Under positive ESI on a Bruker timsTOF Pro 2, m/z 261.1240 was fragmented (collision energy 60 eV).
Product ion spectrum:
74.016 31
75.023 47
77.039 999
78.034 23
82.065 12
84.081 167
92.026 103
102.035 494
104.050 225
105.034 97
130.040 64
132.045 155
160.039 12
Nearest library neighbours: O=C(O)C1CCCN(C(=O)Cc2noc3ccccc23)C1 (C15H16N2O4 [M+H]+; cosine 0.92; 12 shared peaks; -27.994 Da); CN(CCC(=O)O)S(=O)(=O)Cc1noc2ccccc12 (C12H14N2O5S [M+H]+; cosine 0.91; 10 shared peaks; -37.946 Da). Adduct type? [M+H]+. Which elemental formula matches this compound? C14H16N2O3. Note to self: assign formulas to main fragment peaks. 132.045 C8H6NO+, 104.050 C7H6N+, 102.035 C7H4N+, 84.081 C5H10N+, 77.039 C6H5+. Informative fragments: 84.081 = tetrahydropyridinium (piperidine type); 77.039 = phenyl. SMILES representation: O=C(Cc1noc2ccccc12)N1CCC(O)CC1.
